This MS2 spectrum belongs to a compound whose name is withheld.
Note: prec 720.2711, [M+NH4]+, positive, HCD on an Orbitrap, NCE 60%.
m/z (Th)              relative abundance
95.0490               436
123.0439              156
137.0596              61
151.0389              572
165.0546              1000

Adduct [M+NH4]+ -> M = 720.2711 - 18.0338 = 702.2373 Da
Accurate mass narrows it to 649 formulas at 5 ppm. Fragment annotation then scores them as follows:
C37H34N8O5S 0.0 ppm, 100%
C31H33F3N8O8 -0.1 ppm, 100%
C34H45Cl2FO10 -0.2 ppm, 100%
C27H38F4N4O13 +0.2 ppm, 100%
C31H42O18 +0.2 ppm, 100%
Parsimony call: C31H42O18 (+0.2 ppm, RDBE 11) beats C37H34N8O5S, which covers the fragments equally but needs more heteroatom kinds.
The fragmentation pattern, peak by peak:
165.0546 C9H9O3+, loss of C22H37NO15
151.0389 C8H7O3+, loss of C23H39NO15
137.0596 C8H9O2+, loss of C23H37NO16
123.0439 C7H7O2+, loss of C24H39NO16
95.0490 C6H7O+, loss of C25H39NO17
Each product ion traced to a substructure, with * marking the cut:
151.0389 *OCCc1ccc(O)c(O)c1
137.0596 *CCc1ccc(O)c(O)c1
123.0439 *Cc1ccc(O)c(O)c1
Here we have Neonuezhenide, C31H42O18, whose SMILES is CC=C1C(OC2OC(CO)C(O)C(O)C2O)OC=C(C(=O)OC)C1CC(=O)OCC1OC(OCCc2ccc(O)c(O)c2)C(O)C(O)C1O.
Chemical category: Lipids and lipid-like molecules > Saccharolipids
Where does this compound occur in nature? Ligustrum lucidum, Ligustrum japonicum
